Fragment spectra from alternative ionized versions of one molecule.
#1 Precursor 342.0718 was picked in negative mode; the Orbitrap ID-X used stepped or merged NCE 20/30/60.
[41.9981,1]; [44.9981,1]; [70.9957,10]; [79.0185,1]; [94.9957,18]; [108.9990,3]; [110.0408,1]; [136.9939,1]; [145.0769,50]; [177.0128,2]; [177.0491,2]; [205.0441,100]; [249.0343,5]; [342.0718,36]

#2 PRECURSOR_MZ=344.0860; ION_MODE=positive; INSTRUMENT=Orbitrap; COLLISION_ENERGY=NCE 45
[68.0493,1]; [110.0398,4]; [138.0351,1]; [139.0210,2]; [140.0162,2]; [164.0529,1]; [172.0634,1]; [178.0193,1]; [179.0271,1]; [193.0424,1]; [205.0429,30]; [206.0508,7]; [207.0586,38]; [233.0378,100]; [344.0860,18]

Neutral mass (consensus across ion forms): 343.0791 from 342.0718 as [M-H]-; 343.0787 from 344.0860 as [M+H]+
1. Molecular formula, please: C17H14FN3O2S
2. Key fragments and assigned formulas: from the [M-H]- precursor, 205.0441 C10H9N2OS-
3. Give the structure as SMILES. Cc1c(C(=O)Nc2ccc(F)cc2)sc2nc3n(c(=O)c12)CCC3
